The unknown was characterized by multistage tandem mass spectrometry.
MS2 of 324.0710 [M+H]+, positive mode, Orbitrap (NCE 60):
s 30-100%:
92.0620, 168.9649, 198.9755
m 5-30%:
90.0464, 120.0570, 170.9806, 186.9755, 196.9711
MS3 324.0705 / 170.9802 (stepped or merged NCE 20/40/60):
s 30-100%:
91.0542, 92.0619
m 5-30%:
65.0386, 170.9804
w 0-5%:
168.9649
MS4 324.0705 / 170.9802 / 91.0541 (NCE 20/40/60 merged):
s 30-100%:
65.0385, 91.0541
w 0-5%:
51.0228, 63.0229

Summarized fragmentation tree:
C14H19BrN3O+, minus C7H11N3O gives C7H8Br+, minus BrH gives C7H7+
{"formula": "C14H18BrN3O", "smiles": "COc1ccc(Br)cc1CNCCCn1ccnc1"}
